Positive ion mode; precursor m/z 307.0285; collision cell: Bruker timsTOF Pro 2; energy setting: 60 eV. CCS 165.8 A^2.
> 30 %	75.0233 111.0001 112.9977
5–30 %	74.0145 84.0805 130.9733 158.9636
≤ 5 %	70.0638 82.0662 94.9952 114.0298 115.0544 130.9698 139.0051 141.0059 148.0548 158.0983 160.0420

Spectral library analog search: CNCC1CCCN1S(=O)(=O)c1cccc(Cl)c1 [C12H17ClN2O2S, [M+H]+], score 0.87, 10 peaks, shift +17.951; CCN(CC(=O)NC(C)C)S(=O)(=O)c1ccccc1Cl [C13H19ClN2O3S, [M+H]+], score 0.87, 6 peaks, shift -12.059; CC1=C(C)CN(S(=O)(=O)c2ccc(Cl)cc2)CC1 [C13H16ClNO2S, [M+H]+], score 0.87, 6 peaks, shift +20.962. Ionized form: [M+Na]+. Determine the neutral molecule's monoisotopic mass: 284.0386. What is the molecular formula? C12H13ClN2O2S. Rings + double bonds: 7. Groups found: nitrile; sulfonamide; benzene ring; aryl chloride. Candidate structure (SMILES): CN(C1(C#N)CCC1)S(=O)(=O)c1ccccc1Cl.
